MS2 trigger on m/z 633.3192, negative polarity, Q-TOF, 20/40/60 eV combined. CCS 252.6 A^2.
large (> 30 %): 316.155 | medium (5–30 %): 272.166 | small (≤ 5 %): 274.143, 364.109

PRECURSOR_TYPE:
[2M-H]-
Composition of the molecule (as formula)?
C18H23NO4
Fragment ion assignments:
316.155 C18H22NO4-; 272.166 C17H22NO2-
Which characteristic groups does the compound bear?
carboxylic acid; amide; methoxy; benzene ring; piperidine
Q: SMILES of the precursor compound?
c1c(C(=O)N2CCC(C(=O)O)C3CCCC32)ccc(C)c1OC
Name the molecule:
1-(3-methoxy-4-methylbenzoyl)-octahydro-1H-cyclopenta[b]pyridine-4-carboxylic acid
